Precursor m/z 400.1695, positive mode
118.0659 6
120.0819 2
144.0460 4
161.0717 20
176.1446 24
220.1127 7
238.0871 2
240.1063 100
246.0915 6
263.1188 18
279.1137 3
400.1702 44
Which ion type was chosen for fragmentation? [M+H]+
So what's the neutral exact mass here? 399.1617
Write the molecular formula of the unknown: C21H25N3O3S
Elucidated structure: CCN(CC)S(=O)(=O)c1ccc(C(C)NC(=O)c2cc3ccccc3[nH]2)cc1
Which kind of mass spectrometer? Bruker timsTOF Pro 2
Energy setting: 20 eV
CCS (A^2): 201.7
